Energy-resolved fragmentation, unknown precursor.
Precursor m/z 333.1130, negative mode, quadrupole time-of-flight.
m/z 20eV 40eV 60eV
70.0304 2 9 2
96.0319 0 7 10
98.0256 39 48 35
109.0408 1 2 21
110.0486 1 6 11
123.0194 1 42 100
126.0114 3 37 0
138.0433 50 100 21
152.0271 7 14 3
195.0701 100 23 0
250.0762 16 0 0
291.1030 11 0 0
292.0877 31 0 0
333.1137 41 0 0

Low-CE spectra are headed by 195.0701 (C10H12ClN2-); high-CE spectra are headed by 123.0194 (C5H3N2O2-).
adduct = [M-H]-
fragments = 292.0877 C14H15ClN3O2-; 291.1030 C14H16ClN4O-; 195.0701 C10H12ClN2-; 152.0271 C8H7ClN-; 126.0114 C6H5ClN-; 123.0194 C5H3N2O2-; 109.0408 C5H5N2O-
formula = C16H19ClN4O2
smiles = c1(C)noc(C)c1NC(=O)N1CCN(c2cccc(Cl)c2)CC1
name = 4-(3-chlorophenyl)-N-(3,5-dimethyl-1,2-oxazol-4-yl)piperazine-1-carboxamide
